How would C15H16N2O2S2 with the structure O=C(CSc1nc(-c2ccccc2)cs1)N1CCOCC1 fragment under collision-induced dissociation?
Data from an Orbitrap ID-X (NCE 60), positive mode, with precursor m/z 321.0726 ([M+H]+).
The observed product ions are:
tall: 102.9670; 206.0094 [C10H8NS2+]; 100.0756 [C5H10NO+]
medium: 58.9949 [C2H3S+]; 203.9938 [C10H6NS2+]; 162.0372 [C9H8NS+]; 88.0756 [C4H10NO+]; 147.0263
